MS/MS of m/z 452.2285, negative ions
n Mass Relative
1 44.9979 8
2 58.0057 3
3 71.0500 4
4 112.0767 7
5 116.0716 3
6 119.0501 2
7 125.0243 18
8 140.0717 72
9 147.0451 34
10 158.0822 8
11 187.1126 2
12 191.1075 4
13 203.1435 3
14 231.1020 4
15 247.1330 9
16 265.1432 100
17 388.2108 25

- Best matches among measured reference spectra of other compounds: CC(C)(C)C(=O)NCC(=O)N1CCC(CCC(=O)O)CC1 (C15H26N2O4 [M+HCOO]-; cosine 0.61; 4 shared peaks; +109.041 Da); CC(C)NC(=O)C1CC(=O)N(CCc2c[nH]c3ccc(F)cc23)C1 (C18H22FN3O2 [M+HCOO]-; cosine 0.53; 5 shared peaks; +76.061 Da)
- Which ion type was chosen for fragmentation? [M+HCOO]-
- Formulas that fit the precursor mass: C16H34FN7S2 (+0.4 ppm), C22H33NO6 (-1.2 ppm), C18H29F4N5O (-1.3 ppm), C15H30F5N5O2 (-4.1 ppm); 23 CHNOPSFCl formulas within 5 ppm
- Molecular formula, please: C22H33NO6
- Formula, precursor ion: C23H34NO8-
- Note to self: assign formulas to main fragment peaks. 265.1432 C15H21O4-; 147.0451 C9H7O2-; 140.0717 C7H10NO2-
- Single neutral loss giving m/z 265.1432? C8H13NO4
- Class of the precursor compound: Naphthofurans
- Structure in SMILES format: CC(=O)NC(C(=O)OC1CCC(C)(C)C2CC=C3C(=O)OCC3(O)C12C)C(C)C
- Identified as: Berkedrimane B
- List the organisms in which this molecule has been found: Penicillium solitum
- Instrument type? Orbitrap ID-X
- Energy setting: NCE 15/20/60 merged
